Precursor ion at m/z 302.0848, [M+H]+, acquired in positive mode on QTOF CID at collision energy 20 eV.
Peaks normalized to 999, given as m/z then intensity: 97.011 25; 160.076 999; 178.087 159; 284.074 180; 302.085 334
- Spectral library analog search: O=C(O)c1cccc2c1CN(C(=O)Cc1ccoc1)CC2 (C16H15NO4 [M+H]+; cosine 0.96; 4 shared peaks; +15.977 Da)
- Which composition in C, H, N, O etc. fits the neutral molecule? C16H15NO3S
- Deduced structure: O=C(O)c1cccc2c1CN(C(=O)Cc1ccsc1)CC2
